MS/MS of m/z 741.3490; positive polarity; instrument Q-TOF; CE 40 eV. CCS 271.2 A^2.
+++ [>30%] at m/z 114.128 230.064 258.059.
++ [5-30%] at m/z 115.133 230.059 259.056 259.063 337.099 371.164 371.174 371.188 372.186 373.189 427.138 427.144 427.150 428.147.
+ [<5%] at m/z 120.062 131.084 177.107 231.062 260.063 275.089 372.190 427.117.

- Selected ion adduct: [2M+H]+
- Molecular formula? C21H26N2O2S
- What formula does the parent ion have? C42H53N4O4S2+
- Formula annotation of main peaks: 258.059 C14H12NO2S+; 230.064 C13H12NOS+; 114.128 C7H16N+
- Structural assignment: O=C(NC(Cc1ccccc1)C(=O)NCC1CCCCC1)c1cccs1
